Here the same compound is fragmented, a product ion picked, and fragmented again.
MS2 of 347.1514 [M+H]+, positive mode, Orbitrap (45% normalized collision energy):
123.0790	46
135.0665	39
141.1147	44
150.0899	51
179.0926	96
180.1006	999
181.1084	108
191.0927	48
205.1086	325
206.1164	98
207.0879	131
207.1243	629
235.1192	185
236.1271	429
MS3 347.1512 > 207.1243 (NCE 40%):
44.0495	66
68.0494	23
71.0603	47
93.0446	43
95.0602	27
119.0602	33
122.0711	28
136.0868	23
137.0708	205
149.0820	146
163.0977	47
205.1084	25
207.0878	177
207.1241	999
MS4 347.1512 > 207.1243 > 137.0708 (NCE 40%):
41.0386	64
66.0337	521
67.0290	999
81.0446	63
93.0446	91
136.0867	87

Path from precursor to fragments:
C17H20FN4O3+ -(C7H5FO2)-> C10H15N4O+
FORMULA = C17H19FN4O3
SMILES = CC(Oc1ccc(F)cc1)C(=O)Nc1cc(N2CCOCC2)ncn1
